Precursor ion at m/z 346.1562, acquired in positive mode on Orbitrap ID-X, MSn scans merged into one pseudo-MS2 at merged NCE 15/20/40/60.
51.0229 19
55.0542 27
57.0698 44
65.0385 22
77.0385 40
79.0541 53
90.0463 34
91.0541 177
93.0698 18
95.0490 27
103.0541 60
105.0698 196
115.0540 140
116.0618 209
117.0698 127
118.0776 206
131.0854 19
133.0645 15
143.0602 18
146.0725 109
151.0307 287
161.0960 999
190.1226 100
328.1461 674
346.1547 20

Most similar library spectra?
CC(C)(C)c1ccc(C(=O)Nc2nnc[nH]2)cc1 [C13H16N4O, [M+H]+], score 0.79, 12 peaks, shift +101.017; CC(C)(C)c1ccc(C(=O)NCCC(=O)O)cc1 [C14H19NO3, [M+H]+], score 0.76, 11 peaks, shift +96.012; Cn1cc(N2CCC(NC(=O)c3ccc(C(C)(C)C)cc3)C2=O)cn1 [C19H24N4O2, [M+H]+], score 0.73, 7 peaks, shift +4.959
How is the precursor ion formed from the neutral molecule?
[M+H]+
Determine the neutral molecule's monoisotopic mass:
345.1496
Anyone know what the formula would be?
C20H24ClNO2
What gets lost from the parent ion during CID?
H2O (water) to 328.1461
Identify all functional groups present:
amide; alcohol; benzene ring; aryl chloride
Tentative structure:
CC(C)(C)c1ccc(C(=O)NCCC(O)c2cccc(Cl)c2)cc1
Molecule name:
4-tert-butyl-N-[3-(3-chlorophenyl)-3-hydroxypropyl]benzamide
